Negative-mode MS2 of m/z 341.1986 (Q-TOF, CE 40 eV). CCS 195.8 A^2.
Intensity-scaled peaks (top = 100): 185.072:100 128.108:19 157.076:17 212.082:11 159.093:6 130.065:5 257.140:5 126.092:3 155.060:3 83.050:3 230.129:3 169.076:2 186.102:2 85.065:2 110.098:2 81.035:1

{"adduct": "[M-H]-", "formula": "C19H26N4O2", "fragments": "185.072 C11H9N2O-, 157.076 C10H9N2-, 128.108 C7H14NO-", "smiles": "Cc1ccc(-n2cc(NC(=O)N(C)CC3(O)CCCC3)cn2)c(C)c1"}
